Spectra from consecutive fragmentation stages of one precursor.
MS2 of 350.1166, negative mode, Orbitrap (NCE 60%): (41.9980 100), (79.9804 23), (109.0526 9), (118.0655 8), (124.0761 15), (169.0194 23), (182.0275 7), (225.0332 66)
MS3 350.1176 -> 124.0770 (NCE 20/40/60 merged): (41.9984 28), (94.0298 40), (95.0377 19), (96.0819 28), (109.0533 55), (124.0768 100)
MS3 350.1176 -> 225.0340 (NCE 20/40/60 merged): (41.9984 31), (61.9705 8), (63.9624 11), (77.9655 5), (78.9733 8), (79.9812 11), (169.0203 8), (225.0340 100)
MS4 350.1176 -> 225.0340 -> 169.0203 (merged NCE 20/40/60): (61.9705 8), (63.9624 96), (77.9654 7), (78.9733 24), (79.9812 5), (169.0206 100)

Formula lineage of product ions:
C16H20N3O4S- -(C9H10N2O3S)-> C7H10NO-
C16H20N3O4S- -(C7H11NO)-> C9H9N2O3S- -(C2H2NO)-> C7H7NO2S-
ADDUCT: [M-H]-
FORMULA: C16H21N3O4S
CLASS: Benzenesulfonamides
SMILES: CCC1=C(C)CN(C(=O)NCCc2ccc(S(N)(=O)=O)cc2)C1=O
